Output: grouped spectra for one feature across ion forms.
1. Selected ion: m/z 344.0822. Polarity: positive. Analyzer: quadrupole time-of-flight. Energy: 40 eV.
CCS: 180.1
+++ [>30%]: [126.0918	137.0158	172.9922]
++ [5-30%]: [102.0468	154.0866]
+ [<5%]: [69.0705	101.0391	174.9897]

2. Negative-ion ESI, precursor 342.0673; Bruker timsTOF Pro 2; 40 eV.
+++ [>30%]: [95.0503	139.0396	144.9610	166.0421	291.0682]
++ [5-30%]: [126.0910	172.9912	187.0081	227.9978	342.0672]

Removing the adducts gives 343.0749 from 344.0822 as [M+H]+; 343.0746 from 342.0673 as [M-H]-.
Question: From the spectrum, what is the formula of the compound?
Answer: C16H19Cl2NO3
Question: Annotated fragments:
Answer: from the [M+H]+ precursor, 172.9922 C8H7Cl2+; 154.0866 C8H12NO2+; 137.0158 C8H6Cl+; 126.0918 C7H12NO+; 102.0468 C8H6+
Question: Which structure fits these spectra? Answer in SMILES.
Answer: CC(c1ccc(Cl)c(Cl)c1)N(C)C(=O)C1CCC(C(=O)O)C1
